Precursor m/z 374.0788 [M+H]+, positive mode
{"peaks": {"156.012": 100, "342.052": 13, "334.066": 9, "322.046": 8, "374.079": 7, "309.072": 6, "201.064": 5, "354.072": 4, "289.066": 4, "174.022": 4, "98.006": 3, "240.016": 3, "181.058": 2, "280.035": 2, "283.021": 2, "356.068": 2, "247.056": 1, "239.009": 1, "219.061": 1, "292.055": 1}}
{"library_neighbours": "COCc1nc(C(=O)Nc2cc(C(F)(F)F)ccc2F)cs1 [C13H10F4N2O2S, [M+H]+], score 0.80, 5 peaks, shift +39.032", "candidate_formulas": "C10H17F5NO6P (+0.4 ppm), C15H14F3N3O3S (+1.9 ppm), C10H9F2N9O5 (+5.5 ppm); 149 CHNOPSFCl formulas within 10 ppm", "formula": "C15H14F3N3O3S", "fragments": "342.052 C14H11F3N3O2S+; 334.066 C15H13FN3O3S+; 156.012 C6H6NO2S+", "smiles": "COCc1nc(C(=O)Nc2ccc(NC(C)=O)cc2C(F)(F)F)cs1", "instrument": "Bruker timsTOF Pro 2", "collision_energy": "20/40/60 eV combined", "ccs": "185.3"}
